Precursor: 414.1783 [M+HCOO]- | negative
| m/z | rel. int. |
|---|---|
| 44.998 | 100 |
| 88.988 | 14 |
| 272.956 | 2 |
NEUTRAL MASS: 369.1801
CANDIDATE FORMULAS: C19H23N5O3 (0.0 ppm), C15H28FNO8 (+0.5 ppm), C17H25F2N5S (+0.6 ppm), C11H25ClFN9O2 (-0.8 ppm), C18H28ClN3O3 (-4.9 ppm); 26 CHNOPSFCl formulas within 5 ppm
FORMULA: C19H23N5O3
SMILES: O=C1CC(Cn2cc(C(=O)N3CCOCC3)nn2)CN1Cc1ccccc1
INSTRUMENT: Orbitrap ID-X
COLLISION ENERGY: NCE 20%
